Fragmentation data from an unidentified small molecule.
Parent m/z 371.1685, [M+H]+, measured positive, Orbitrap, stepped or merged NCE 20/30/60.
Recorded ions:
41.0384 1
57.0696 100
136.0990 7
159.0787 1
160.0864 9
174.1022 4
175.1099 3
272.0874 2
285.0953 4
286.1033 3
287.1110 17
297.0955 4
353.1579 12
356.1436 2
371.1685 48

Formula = C17H21F3N4O2
Smiles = C(C)(C)(C)C(=O)Nc1ccc(N(C)C)cc1Cc1nnc(C(F)(F)F)o1
